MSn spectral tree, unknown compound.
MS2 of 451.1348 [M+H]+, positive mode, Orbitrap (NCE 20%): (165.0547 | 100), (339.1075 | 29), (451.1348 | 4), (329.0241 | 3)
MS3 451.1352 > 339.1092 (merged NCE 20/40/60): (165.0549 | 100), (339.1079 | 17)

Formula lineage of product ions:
C20H23N2O10+ -(C4H4N2O2)-> C16H19O8+
1. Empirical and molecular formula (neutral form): C20H22N2O10
2. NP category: Carbohydrates; Nucleosides; Pyrimidine nucleos(t)ides
3. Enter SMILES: COc1cc(O)cc(C)c1C(=O)OC1C(CO)OC(n2ccc(=O)[nH]c2=O)C1OC(C)=O
4. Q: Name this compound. kipukasin B
5. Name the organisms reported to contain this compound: Aspergillus versicolor
